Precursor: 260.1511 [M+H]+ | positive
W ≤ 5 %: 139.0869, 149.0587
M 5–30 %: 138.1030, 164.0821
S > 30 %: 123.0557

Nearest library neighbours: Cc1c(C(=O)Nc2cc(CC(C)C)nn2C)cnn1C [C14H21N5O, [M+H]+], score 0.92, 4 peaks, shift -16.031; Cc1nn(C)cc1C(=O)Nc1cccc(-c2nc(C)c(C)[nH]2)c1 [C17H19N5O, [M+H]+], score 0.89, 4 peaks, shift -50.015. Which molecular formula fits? C13H17N5O. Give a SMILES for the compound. Cc1c(C(=O)Nc2cnc(C(C)C)nc2)cnn1C. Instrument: Bruker timsTOF Pro 2. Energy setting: 40 eV. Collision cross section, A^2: 166.5.
